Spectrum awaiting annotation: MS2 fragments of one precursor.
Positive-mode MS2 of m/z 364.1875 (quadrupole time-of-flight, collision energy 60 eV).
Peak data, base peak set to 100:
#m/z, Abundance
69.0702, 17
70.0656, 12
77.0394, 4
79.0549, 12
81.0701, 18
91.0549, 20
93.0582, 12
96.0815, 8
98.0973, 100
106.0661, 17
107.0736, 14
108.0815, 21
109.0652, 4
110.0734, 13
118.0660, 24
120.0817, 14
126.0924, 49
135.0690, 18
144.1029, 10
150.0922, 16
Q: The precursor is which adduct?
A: [M+H]+
Q: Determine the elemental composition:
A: C18H25N3O5
Q: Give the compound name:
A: 1-({[3-(2-methoxyacetamido)phenyl]methyl}carbamoyl)-3-methylpiperidine-4-carboxylic acid
Q: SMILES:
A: COCC(=O)Nc1cccc(CNC(=O)N2CCC(C(=O)O)C(C)C2)c1
